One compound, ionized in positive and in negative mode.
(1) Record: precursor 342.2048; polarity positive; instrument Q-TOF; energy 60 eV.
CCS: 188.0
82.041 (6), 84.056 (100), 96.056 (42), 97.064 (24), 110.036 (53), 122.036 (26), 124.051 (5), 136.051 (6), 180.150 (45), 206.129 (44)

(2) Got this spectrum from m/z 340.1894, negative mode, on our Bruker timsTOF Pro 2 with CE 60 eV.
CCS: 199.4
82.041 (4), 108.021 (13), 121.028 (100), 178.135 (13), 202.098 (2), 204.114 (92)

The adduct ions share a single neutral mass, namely 341.1975 from 342.2048 as [M+H]+, 341.1967 from 340.1894 as [M-H]-.
Candidate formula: C17H23N7O. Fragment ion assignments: from the [M-H]- precursor, 204.114 C11H14N3O-; 178.135 C10H16N3-; 108.021 C4H2N3O-; 82.041 C3H4N3-. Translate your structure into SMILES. C(=O)(Nc1ccn(CCC#N)n1)Nc1cc(CC2CCCCC2)n[nH]1.
